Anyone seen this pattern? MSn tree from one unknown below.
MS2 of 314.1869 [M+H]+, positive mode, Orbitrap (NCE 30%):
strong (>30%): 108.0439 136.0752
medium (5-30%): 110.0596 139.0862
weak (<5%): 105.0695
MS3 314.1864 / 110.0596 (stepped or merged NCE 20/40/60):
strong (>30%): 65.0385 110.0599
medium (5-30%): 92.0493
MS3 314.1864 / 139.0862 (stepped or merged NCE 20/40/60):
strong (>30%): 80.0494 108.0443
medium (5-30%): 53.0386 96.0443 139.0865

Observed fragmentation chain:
C18H24N3O2+, minus C12H16N2O gives C6H8NO+
C18H24N3O2+, minus C11H13NO gives C7H11N2O+
formula	C18H23N3O2
name	3-[(2-ETHOXYPYRIDIN-3-YL)METHYL]-3-METHYL-1-(2-PHENYLETHYL)UREA
smiles	CCOc1ncccc1CN(C)C(=O)NCCc1ccccc1
